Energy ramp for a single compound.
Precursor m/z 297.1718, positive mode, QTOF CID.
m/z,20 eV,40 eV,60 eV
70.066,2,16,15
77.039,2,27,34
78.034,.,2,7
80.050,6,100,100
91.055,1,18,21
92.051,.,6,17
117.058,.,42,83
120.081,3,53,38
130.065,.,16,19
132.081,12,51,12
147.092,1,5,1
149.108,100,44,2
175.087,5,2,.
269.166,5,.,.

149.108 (C9H13N2+) is most intense at low collision energy but is overtaken by 80.050 (C5H6N+) at high collision energy.
{"adduct": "[M+H]+", "fragments": "149.108 C9H13N2+, 132.081 C9H10N+, 130.065 C9H8N+, 120.081 C8H10N+, 117.058 C8H7N+, 92.051 C6H6N+, 91.055 C7H7+, 80.050 C5H6N+", "formula": "C17H20N4O", "smiles": "C#CCCC1(CCC(=O)N2CCCC2c2ccccn2)N=N1"}
